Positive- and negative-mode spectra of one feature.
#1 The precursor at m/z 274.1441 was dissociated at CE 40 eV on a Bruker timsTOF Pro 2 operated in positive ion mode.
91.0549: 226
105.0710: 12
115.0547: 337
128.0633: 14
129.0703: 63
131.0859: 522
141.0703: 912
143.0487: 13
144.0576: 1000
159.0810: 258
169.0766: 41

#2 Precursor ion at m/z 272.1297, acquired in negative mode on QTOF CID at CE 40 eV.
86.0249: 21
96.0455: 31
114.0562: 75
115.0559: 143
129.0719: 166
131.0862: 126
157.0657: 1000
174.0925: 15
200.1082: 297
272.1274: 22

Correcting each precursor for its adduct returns 273.1368 from 274.1441 as [M+H]+, 273.1370 from 272.1297 as [M-H]-.
What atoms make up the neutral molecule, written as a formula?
C16H19NO3
Fragment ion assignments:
from the [M-H]- precursor, 200.1082 C13H14NO-; 157.0657 C11H9O-; 131.0862 C10H11-; 129.0719 C10H9-; 115.0559 C9H7-
Top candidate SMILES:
Cc1ccccc1C1CC1C(=O)NC1(C(=O)O)CCC1
Exam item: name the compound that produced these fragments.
1-[2-(2-methylphenyl)cyclopropaneamido]cyclobutane-1-carboxylic acid
